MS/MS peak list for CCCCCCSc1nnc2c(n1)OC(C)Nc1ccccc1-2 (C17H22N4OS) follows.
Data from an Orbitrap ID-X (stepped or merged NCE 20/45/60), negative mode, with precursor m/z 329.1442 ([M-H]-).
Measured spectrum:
41.014[3.0]
41.998[3.5] CNO-
57.975[42.1]
116.050[8.7] C8H6N-
117.074[3.0] C6H13S-
154.053[5.6]
186.067[5.0]
197.047[3.8] C10H5N4O-
198.026[2.9] C11H6N2S-
201.024[5.6] C9H5N4S-
226.032[2.3]
227.040[5.4] C11H7N4S-
245.050[9.8] C11H9N4OS-
285.118[7.8] C15H17N4S-
311.133[3.8] C17H19N4S-
329.143[100.0] C17H21N4OS-
